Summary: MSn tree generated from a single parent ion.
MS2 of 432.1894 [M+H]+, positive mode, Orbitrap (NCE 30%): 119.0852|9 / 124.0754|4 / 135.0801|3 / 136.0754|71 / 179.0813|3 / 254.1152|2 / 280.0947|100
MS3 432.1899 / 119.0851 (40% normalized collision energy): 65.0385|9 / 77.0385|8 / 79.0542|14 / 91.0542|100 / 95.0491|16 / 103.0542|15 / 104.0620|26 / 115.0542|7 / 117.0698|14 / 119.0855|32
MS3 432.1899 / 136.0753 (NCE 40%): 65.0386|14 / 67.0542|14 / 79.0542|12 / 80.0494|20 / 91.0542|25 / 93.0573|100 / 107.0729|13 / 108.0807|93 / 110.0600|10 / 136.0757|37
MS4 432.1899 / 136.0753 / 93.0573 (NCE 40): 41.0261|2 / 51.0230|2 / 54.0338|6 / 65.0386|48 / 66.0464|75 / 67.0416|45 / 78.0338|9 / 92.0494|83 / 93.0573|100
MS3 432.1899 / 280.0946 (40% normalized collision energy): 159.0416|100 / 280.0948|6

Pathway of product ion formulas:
C23H25F3N3O2+, minus C15H15F3N2O gives C8H10NO+, minus C2H3O gives C6H7N+
C23H25F3N3O2+, minus C8H12N2O gives C15H13F3NO+
Molecular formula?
C23H24F3N3O2
Elucidated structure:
Cc1cc(C)c(CNC(=O)c2c(C)cn(Cc3ccc(C(F)(F)F)cc3)c2C)c(=O)[nH]1
So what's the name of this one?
DM-01
